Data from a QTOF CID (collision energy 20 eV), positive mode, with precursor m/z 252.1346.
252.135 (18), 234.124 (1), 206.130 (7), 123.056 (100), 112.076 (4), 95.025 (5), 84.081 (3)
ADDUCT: [M+H]+
FORMULA: C12H17N3O3
FRAGMENTS: 206.130 C11H16N3O+; 123.056 C6H7N2O+; 112.076 C6H10NO+; 95.025 C4H3N2O+
GROUPS: carboxylic acid, amide, pyrrolidine, pyrazole
SMILES: CCn1cc(C(=O)N2CCC(C)(C(=O)O)C2)cn1
